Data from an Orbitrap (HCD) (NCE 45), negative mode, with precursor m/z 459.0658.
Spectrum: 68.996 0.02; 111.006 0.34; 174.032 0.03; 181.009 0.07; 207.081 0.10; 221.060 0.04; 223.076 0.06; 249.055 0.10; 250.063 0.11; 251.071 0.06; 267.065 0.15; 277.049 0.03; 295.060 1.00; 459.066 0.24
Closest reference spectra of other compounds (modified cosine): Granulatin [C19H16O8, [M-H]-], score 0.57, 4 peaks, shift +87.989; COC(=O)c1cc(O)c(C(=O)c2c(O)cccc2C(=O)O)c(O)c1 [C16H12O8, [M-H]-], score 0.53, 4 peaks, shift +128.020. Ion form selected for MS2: [M-H]-. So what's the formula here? C21H14F6O5. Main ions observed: 181.009 C4H3F6O-; 111.006 C3H2F3O-. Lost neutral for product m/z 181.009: C17H10O4. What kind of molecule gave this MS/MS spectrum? Hydroxycoumarins. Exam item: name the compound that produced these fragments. Tecarfarin. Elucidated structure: CC(OC(=O)c1ccc(Cc2c(O)c3ccccc3oc2=O)cc1)(C(F)(F)F)C(F)(F)F.
